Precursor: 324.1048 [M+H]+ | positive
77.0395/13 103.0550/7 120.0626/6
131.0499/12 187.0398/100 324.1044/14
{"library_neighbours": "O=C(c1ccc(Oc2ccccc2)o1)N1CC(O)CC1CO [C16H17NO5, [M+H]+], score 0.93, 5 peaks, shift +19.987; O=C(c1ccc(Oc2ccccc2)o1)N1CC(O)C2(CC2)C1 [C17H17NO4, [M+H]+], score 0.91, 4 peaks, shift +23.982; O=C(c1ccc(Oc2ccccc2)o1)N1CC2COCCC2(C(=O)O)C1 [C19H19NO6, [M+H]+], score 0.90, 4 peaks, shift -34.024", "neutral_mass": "323.0969", "formula": "C16H15F2NO4", "smiles": "c1(Oc2ccc(C(=O)N3CC(F)(F)CC3CO)o2)ccccc1", "name": "[4,4-difluoro-1-(5-phenoxyfuran-2-carbonyl)pyrrolidin-2-yl]methanol", "instrument": "Bruker timsTOF Pro 2", "collision_energy": "stepped 20/40/60 eV", "ccs": "171.3"}
